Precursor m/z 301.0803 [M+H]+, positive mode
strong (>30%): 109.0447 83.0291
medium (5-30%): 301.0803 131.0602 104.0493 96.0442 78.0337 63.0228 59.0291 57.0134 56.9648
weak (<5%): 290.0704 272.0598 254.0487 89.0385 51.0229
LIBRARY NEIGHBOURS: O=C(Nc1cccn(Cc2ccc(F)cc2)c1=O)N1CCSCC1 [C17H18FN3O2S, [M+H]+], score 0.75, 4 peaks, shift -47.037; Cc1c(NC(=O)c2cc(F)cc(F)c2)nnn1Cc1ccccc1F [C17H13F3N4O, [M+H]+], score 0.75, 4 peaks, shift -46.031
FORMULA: C16H13FN2OS
PRECURSOR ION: C16H14FN2OS+
FRAGMENTS: 131.0602 C8H7N2+; 109.0447 C7H6F+; 89.0385 C7H5+
DIAGNOSTIC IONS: 109.0447 = fluorobenzyl
RDBE: 11
SMILES: Cn1c(SCc2ccccc2F)nc2ccccc2c1=O
NAME: 2-[(2-fluorobenzyl)sulfanyl]-3-methyl-4(3H)-quinazolinone
INSTRUMENT: Orbitrap ID-X, MSn scans merged into one pseudo-MS2
COLLISION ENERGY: merged NCE 20/30/40/60
